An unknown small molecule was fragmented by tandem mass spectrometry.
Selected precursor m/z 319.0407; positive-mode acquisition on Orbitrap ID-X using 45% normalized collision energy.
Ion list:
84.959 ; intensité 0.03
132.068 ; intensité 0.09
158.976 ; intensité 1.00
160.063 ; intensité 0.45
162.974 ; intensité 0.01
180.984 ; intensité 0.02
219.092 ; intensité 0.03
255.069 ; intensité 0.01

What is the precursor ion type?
[M+H]+
Which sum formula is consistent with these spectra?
C16H12Cl2N2O
What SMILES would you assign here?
Cc1nc2ccccc2n(Cc2c(Cl)cccc2Cl)c1=O
